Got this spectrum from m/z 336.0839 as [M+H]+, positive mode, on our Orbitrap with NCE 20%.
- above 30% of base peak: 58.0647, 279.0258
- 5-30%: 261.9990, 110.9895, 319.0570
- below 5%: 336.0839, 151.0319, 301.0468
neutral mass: 335.0762
formula: C15H17N3O2S2
fragments: 319.0570 C15H15N2O2S2+; 279.0258 C12H11N2O2S2+; 261.9990 C12H8NO2S2+; 110.9895 C5H3OS+; 58.0647 C3H8N+
neutral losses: H3N (ammonia) to 319.0570
smiles: CCN1CCc2c(sc(NC(=O)c3cccs3)c2C(N)=O)C1
